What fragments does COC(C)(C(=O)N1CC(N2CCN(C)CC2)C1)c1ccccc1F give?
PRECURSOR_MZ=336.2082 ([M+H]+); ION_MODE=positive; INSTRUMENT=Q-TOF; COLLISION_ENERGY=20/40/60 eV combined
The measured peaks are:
70.0658;13, 82.0658;7, 96.0815;8, 97.0768;20, 109.0453;11, 111.0924;4, 113.1078;11, 121.0452;7, 124.1001;8, 139.1234;73, 153.0715;37, 166.1345;6, 176.0874;5, 276.1878;12, 304.1827;23, 336.2091;100
Ion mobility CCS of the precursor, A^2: 178.1
